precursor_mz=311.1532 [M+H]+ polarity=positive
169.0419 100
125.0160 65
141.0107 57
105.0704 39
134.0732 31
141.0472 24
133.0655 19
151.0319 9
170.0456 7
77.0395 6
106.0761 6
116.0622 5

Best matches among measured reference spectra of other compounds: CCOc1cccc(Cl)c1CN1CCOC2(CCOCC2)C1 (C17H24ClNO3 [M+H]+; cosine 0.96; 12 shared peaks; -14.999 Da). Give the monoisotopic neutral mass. 310.1448. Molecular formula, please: C16H23ClN2O2. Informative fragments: 125.0160 = chlorobenzyl; 77.0395 = phenyl. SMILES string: CCOc1cccc(Cl)c1CN1CCCN(C(C)=O)CC1. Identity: 1-{4-[(2-chloro-6-ethoxyphenyl)methyl]-1,4-diazepan-1-yl}ethan-1-one. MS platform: Bruker timsTOF Pro 2. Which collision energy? 40 eV.
